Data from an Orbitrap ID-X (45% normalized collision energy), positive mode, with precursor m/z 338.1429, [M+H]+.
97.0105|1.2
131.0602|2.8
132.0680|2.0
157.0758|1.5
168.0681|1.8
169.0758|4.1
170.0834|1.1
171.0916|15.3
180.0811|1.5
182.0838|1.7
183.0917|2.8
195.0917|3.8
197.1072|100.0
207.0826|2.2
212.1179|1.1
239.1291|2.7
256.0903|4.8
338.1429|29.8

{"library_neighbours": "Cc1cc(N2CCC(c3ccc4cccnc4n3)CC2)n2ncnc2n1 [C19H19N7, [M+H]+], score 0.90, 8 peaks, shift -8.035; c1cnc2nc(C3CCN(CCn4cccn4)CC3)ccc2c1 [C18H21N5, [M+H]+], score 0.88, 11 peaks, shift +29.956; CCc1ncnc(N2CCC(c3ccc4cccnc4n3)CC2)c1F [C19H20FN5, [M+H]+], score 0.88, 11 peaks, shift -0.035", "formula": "C18H19N5S", "fragments": "197.1072 C13H13N2+; 195.0917 C13H11N2+; 171.0916 C11H11N2+; 169.0758 C11H9N2+", "rdbe": "12", "smiles": "c1cnc2nc(C3CCN(c4nnc(C5CC5)s4)CC3)ccc2c1"}
